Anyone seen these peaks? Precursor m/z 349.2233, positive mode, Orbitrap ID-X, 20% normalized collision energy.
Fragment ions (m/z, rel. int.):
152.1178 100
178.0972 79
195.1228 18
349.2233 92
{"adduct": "[M+H]+", "candidate_formulas": "C18H28N4O3 (-0.3 ppm), C13H28F4N4O2 (+3.4 ppm), C15H29FN4O4 (-3.6 ppm); 11 CHNOPSFCl formulas within 5 ppm", "formula": "C18H28N4O3", "fragments": "195.1228 C9H15N4O+, 178.0972 C9H12N3O+, 152.1178 C8H14N3+", "smiles": "CCOC(=O)C1CCC(NC(=O)N2CCC(c3cnn(C)c3)C2)CC1"}
